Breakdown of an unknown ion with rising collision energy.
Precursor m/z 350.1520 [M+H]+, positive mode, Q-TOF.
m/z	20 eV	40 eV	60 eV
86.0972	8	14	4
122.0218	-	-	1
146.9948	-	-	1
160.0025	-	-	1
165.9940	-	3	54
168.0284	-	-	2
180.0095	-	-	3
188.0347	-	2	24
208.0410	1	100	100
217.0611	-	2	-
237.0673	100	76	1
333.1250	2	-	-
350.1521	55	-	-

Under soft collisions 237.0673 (C9H12F3N2S+) leads; under hard collisions 208.0410 (C8H9F3NS+) leads.
Molecular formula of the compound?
C15H22F3N3OS
Give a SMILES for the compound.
CC(C)CC(N)C(=O)N1CCCC(c2nc(C(F)(F)F)cs2)C1
